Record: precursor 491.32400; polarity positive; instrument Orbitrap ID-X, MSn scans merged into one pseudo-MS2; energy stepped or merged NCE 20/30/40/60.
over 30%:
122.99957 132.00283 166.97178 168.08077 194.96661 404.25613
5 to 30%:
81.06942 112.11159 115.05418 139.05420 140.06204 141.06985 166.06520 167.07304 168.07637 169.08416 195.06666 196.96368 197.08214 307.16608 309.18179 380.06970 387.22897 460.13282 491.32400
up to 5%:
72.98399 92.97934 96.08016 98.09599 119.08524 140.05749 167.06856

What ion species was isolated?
[M+H]+
Determine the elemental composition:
C27H38N8O
Which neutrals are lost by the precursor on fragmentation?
C4H9NO (morpholine) to 404.25613
Best-matching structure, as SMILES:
NC1CCC(Nc2nc(Nc3ccc(CN4CCOCC4)cc3)c3ncn(C4CCCC4)c3n2)CC1
What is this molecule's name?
FLT3-IN-3
